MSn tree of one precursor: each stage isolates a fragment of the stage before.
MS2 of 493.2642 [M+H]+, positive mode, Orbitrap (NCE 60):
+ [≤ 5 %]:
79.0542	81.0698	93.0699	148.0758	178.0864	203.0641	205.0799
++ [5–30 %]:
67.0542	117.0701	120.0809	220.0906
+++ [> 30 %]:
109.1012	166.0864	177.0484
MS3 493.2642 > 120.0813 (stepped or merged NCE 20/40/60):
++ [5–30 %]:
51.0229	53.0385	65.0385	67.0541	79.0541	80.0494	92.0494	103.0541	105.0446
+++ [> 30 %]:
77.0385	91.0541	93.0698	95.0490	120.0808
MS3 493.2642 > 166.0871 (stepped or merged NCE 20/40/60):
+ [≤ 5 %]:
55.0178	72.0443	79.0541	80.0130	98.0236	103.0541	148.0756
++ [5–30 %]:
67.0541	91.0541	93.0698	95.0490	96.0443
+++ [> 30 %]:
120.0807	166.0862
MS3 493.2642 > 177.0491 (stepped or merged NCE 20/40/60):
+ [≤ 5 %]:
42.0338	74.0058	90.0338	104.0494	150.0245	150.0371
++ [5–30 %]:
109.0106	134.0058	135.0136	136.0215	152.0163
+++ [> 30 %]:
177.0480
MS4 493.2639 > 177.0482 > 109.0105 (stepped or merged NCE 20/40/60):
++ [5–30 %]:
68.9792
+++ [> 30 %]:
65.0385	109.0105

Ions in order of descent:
C28H37N4O2S+ -(C20H27N3O2S)-> C8H10N+
C28H37N4O2S+ -(C19H25N3S)-> C9H12NO2+
C28H37N4O2S+ -(C19H28N2O2)-> C9H9N2S+
1. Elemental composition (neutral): C28H36N4O2S
2. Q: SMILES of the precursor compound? O=C1C2C3CCC(C3)C2C(=O)N1CC1CCCCC1CN1CCN(c2nsc3ccccc23)CC1
3. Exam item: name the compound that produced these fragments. Lurasidone
